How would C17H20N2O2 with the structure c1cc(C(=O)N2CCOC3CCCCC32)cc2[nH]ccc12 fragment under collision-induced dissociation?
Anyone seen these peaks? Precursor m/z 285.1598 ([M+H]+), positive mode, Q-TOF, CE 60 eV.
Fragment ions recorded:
mz  RA  assignment
89.0386  20
116.0499  100  C8H6N+
144.0447  16  C9H6NO+
